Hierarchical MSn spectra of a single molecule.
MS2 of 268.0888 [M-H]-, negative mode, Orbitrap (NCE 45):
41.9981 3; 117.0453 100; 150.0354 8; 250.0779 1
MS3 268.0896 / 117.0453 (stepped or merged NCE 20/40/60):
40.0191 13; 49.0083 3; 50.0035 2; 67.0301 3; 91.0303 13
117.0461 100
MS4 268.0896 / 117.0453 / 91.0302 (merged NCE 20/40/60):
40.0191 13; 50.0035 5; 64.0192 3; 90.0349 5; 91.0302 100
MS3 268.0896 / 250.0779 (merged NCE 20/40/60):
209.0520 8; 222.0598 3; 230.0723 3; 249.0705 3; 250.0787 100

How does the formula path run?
C15H11FN3O-, minus C8H6FNO gives C7H5N2-, minus C2H2 gives C5H3N2-
C15H11FN3O-, minus H2O gives C15H9FN3-
1. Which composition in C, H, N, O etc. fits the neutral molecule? C15H12FN3O
2. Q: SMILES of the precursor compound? Cc1cc(F)ccc1NC(=O)c1ccc2nccn2c1
